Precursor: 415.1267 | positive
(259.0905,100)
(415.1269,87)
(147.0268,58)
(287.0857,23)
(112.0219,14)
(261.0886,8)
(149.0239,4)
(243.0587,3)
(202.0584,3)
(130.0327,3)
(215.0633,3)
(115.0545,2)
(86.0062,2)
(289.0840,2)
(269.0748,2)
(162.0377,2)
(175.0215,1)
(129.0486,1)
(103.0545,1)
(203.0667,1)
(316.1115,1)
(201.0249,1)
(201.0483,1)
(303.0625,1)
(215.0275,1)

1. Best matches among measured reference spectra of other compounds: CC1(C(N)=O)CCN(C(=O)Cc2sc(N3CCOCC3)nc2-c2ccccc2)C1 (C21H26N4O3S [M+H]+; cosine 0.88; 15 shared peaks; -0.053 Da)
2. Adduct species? [M+H]+
3. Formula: C20H22N4O2S2
4. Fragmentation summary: 287.0857 C15H15N2O2S+, 259.0905 C14H15N2OS+, 243.0587 C13H11N2OS+, 112.0219 C5H6NS+
5. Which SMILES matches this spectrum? Cc1cnc(CNC(=O)Cc2sc(N3CCOCC3)nc2-c2ccccc2)s1
6. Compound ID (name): N-[(5-methyl-1,3-thiazol-2-yl)methyl]-2-[2-(morpholin-4-yl)-4-phenyl-1,3-thiazol-5-yl]acetamide
7. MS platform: Bruker timsTOF Pro 2
8. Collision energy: 20/40/60 eV combined
9. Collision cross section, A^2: 209.8
